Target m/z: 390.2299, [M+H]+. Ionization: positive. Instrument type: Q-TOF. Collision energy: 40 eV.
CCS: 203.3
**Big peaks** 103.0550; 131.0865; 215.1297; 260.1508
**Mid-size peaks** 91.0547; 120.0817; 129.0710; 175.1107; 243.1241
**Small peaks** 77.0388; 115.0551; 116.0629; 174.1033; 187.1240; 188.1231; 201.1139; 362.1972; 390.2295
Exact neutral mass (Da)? 389.2216. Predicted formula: C23H27N5O. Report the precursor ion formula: C23H28N5O+. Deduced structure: Cc1cc(C)nc(-n2nc(C)c(CC(=O)NC3(c4ccccc4)CCC3)c2C)n1.
